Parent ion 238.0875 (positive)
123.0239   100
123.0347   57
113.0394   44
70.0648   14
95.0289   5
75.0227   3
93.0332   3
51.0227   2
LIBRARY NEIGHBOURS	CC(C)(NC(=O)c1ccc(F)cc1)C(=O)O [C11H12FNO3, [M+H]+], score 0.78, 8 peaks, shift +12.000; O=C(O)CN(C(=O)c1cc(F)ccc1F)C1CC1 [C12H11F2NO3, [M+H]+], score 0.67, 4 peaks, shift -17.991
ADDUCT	[M+H]+
FORMULA	C12H12FNO3
FRAGMENTS	123.0239 C7H4FO+, 95.0289 C6H4F+, 75.0227 C6H3+, 70.0648 C4H8N+
DIAGNOSTIC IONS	70.0648 = pyrrolinium (proline/pyrrolidine immonium)
SMILES	O=C(O)C1CCCN1C(=O)c1ccc(F)cc1
INSTRUMENT	Orbitrap ID-X
COLLISION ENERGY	60% (normalized)
